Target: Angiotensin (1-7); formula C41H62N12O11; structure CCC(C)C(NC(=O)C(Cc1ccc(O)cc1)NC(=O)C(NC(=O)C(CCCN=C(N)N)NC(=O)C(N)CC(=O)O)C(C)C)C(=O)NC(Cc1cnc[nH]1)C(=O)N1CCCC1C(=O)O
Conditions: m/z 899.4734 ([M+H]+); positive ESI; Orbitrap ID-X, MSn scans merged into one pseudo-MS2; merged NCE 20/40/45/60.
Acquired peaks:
above 30% of base peak: m/z 56.0495	70.0651	83.0604	88.0393	110.0713	255.1094
5-30%: m/z 43.0179	68.0495	93.0448	95.0606	113.0710	136.0756	150.0551	156.0769	235.1189	272.1361
